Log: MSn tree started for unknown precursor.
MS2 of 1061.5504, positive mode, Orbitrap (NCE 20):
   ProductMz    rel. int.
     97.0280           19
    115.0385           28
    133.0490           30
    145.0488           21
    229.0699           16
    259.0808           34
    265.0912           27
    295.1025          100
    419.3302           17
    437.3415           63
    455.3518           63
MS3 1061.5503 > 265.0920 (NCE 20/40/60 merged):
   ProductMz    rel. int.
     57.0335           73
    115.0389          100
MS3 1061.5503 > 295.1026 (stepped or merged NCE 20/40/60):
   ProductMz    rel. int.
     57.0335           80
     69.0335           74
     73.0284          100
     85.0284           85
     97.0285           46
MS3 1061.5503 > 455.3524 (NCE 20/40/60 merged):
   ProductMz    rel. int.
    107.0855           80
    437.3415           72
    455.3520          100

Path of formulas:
C52H85O22+ -(C42H68O14)-> C10H17O8+
C52H85O22+ -(C41H66O13)-> C11H19O9+
C52H85O22+ -(C22H38O19)-> C30H47O3+
Adduct	[M+H]+
Formula	C52H84O22
Np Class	Terpenoids; Triterpenoids; Oleanane triterpenoids
Smiles	CC1(C=O)CCC23COC4(CCC5C6(C)CCC(OC7OCC(OC8OC(CO)C(O)C(O)C8OC8OCC(O)C(O)C8O)C(O)C7OC7OC(CO)C(O)C(O)C7O)C(C)(C)C6CCC5(C)C4(C)CC2O)C3C1
Name	Ardisiacrispin A
Main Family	Primulaceae
